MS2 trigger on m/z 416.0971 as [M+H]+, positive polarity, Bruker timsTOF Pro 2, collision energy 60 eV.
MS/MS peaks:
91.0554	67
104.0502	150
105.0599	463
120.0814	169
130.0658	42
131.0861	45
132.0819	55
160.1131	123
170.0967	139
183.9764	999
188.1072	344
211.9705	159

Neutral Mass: 415.0895
Precursor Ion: C20H23BrN3O2+
Fragments: 188.1072 C12H14NO+; 183.9764 C7H7BrN+; 105.0599 C7H7N+
Diagnostic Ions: 91.0554 = benzyl/tropylium
Formula: C20H22BrN3O2
Rdbe: 11
Groups: amide; lactam; benzene ring; pyridine; aryl bromide
Smiles: Cc1ccc(Br)c(CC(=O)NC(CN2CCCC2=O)c2ccccc2)n1
